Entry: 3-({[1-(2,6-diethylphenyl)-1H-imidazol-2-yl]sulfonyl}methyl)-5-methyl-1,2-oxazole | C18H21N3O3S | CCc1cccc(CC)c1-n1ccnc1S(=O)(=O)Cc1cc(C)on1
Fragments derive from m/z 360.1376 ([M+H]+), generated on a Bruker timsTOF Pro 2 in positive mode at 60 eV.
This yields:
{"peaks": [[91.0549, 8], [105.0708, 9], [115.0553, 10], [117.0647, 11], [130.0665, 15], [143.0740, 23], [144.0817, 19], [156.0794, 24], [157.0878, 23], [158.0953, 17], [168.0755, 9], [169.0776, 53], [170.0863, 33], [171.0943, 9], [172.1134, 21], [182.0857, 17], [183.0926, 32], [184.1007, 81], [197.1085, 46], [199.1240, 100]]}
CCS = 179.3
